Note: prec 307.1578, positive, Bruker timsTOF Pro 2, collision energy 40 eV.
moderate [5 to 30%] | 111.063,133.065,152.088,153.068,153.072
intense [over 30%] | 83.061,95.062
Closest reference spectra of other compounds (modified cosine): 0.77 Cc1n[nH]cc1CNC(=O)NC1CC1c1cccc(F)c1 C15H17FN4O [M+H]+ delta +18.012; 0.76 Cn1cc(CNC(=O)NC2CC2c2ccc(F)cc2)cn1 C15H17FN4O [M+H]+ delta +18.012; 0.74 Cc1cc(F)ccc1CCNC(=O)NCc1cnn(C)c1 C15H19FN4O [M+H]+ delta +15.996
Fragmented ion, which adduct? [M+H]+
Provide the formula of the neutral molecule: C15H19FN4O2
What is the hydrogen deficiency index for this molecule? 8
Elucidated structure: CC(O)C(NC(=O)NCc1cnn(C)c1)c1ccccc1F
